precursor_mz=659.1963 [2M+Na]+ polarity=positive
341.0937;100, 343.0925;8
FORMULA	C16H18N2O3S
RDBE	9
INSTRUMENT	Bruker timsTOF Pro 2
COLLISION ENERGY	40 eV
CCS	258.4
